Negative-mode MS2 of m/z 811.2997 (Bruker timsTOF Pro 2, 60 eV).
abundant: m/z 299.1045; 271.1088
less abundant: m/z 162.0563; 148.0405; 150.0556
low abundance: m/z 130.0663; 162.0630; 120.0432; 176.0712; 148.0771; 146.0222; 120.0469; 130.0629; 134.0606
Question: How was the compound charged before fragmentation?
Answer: [2M-H]-
Question: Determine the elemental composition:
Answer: C23H22N2O5
Question: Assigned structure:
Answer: CC1Oc2ccccc2N(CC(=O)N(Cc2ccc(O)cc2)Cc2ccco2)C1=O
